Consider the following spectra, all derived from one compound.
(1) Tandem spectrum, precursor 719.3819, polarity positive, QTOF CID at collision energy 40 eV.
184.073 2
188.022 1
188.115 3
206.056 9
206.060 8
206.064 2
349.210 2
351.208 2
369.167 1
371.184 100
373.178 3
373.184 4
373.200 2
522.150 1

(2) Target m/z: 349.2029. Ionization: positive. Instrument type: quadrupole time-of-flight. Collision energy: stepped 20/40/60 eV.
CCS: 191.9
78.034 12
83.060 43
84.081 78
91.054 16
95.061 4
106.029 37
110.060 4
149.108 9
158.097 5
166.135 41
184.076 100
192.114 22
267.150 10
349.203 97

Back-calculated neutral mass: 348.1963 from 719.3819 as [2M+Na]+, 348.1956 from 349.2029 as [M+H]+.
1. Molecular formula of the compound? C21H24N4O
2. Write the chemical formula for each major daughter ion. from the [M+H]+ precursor, 184.076 C12H10NO+; 166.135 C9H16N3+; 106.029 C6H4NO+; 84.081 C5H10N+; 83.060 C4H7N2+
3. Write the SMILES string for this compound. C1CCCN(C(=O)c2ccc(Cc3ccccc3)[nH]2)C1c1ccnn1C
